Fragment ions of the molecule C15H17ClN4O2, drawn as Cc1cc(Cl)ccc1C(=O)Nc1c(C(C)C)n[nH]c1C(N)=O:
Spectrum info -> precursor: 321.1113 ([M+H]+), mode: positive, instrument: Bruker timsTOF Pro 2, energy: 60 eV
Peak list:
89.0394(22) [C7H5+] 99.0002(12) 107.0486(2) 125.0158(100) [C7H6Cl+] 153.0111(22) [C8H6ClO+] 178.0619(8) [C8H8N3O2+].
